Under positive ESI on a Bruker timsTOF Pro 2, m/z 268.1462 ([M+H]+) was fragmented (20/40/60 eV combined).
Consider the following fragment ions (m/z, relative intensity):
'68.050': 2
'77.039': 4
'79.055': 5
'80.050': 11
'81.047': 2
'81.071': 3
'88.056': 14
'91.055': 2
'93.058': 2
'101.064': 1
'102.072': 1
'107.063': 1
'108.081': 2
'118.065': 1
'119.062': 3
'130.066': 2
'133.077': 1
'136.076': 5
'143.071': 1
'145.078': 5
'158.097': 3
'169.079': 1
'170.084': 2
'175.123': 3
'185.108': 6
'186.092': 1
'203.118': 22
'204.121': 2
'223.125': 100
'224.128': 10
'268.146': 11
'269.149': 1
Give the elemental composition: C13H18FN3O2. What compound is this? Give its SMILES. NC(=O)C1CC(F)CN1Cc1noc2c1CCCC2.
